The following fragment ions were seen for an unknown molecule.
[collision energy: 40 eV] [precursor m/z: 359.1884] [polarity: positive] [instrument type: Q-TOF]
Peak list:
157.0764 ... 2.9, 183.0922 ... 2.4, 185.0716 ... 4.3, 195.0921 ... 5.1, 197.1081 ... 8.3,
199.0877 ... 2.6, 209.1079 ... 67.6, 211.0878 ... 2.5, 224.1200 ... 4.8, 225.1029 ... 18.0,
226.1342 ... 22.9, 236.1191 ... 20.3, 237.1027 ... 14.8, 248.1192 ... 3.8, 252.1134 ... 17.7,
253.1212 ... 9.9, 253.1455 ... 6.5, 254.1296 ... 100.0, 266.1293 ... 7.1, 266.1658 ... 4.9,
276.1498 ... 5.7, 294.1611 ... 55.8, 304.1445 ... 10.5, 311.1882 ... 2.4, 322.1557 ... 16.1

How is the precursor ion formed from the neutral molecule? [M+H]+. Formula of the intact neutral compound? C19H23FN4O2. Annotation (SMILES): CC(C)(F)C(=O)N1CCCC(c2nn(-c3ccccc3)cc2C(N)=O)C1.
